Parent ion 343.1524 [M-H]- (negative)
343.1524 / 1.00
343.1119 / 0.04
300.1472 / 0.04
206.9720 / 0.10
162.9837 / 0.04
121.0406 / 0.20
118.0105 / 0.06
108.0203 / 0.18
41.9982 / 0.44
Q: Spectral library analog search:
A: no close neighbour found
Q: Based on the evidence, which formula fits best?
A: C16H20N6O3
Q: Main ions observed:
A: 121.0406 C6H5N2O-; 108.0203 C4H2N3O-; 41.9982 CNO-
Q: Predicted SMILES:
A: n1cc(C(N)=O)ccc1C(=O)Nc1cnn(CCN2CCOCC2)c1
Q: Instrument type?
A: Orbitrap ID-X
Q: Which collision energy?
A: merged NCE 20/45/60
